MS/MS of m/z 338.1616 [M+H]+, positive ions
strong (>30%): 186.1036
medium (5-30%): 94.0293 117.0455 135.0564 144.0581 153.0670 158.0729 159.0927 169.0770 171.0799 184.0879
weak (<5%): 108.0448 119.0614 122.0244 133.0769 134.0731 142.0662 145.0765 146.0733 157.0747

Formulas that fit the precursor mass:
C18H19N5O2 (+1.3 ppm), C12H23F4NO5 (+9.2 ppm), C13H17F2N9 (-9.4 ppm); 38 CHNOPSFCl formulas within 10 ppm
Provide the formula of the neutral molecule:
C18H19N5O2
What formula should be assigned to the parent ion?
C18H20N5O2+
What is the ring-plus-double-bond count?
12
2D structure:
CNC(=O)c1cc(OC2CCN(c3nccc(C)c3C#N)C2)ccn1
Instrument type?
Bruker timsTOF Pro 2
CE:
40 eV
CCS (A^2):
178.7
